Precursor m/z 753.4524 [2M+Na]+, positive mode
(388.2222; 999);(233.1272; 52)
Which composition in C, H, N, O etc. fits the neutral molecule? C19H31N3O4. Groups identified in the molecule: carboxylic acid, amide, pyrazole. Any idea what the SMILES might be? CC(C)c1cc(C(=O)N(CCC(=O)O)C2CCOCC2)nn1C(C)(C)C. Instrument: Bruker timsTOF Pro 2. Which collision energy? 40 eV. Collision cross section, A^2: 273.4.
